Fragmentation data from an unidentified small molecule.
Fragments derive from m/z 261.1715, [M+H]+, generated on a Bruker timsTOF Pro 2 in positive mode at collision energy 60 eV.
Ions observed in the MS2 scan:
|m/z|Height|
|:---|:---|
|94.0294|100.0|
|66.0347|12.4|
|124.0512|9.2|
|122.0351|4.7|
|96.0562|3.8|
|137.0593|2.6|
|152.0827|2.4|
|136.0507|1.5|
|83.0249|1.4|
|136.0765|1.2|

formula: C14H20N4O
smiles: n1c(CC)cc(NC(=O)c2cccn2C(C)C)n1C
